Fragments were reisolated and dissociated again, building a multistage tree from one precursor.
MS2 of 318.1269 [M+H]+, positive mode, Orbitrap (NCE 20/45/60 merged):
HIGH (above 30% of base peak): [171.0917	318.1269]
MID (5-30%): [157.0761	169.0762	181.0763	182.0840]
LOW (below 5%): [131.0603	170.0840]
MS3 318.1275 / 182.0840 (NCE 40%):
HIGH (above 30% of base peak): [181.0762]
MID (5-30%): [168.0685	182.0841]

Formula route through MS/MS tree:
C16H20N3O2S+, minus C4H10NO2S gives C12H10N2+
- Formula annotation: C16H19N3O2S
- Enter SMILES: N1(S(=O)(=O)C2CC2)CCC(c2ccc3cccnc3n2)CC1
